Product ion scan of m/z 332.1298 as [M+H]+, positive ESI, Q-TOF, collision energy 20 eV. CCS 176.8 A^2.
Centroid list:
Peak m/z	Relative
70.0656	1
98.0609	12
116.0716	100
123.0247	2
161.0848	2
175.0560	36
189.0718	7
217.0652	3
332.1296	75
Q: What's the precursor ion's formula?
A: C18H19FNO4+
Q: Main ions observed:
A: 189.0718 C12H10FO+; 175.0560 C11H8FO+; 116.0716 C5H10NO2+; 98.0609 C5H8NO+
Q: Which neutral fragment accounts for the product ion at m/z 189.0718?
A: C6H9NO3
Q: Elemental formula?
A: C18H18FNO4
Q: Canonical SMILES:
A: O=C(O)C1CCN(C(=O)CCc2ccc(-c3ccccc3F)o2)C1
Q: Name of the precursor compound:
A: 1-{3-[5-(2-fluorophenyl)furan-2-yl]propanoyl}pyrrolidine-3-carboxylic acid
